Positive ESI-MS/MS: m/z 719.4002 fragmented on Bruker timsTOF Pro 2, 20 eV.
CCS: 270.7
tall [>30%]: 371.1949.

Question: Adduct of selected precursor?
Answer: [2M+Na]+
Question: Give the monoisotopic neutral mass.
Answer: 348.2049
Question: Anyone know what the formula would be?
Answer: C19H28N2O4
Question: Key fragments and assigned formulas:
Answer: 371.1949 C19H28N2NaO4+
Question: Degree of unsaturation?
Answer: 7
